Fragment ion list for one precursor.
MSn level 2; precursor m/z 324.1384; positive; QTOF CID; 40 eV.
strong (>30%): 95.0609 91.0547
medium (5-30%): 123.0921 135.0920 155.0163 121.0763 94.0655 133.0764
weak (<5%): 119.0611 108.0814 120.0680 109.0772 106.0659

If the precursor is [M+H]+, then M = 324.1384 - 1.0073 = 323.1311 Da.
Considering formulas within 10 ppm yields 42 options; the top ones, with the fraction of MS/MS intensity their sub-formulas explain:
C13H15F2N7O +1.6 ppm, 100%
C15H21N3O3S +2.4 ppm, 100%
C13H26NO4PS -2.8 ppm, 100%
C16H14FN7 +5.1 ppm, 100%
C13H18FN7S -5.3 ppm, 100%
Same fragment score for C15H21N3O3S and C16H14FN7; reported formula C15H21N3O3S (error +2.4 ppm, RDBE 7).
What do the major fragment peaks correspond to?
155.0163 C7H7O2S+, loss of C8H15N3O
135.0920 C8H11N2+, loss of C7H11NO3S
123.0921 C7H11N2+, loss of C8H11NO3S
95.0609 C5H7N2+, loss of C10H15NO3S
91.0547 C7H7+, loss of C8H15N3O3S
Fragment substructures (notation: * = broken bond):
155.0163 *S(=O)(=O)c1ccc(C)cc1
135.0920 *CC(C*)Cc1cnn(C)c1
95.0609 *Cc1cnn(C)c1
91.0547 *c1ccc(C)cc1
Assigned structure Cc1ccc(S(=O)(=O)NCC(CO)Cc2cnn(C)c2)cc1; molecular formula C15H21N3O3S.
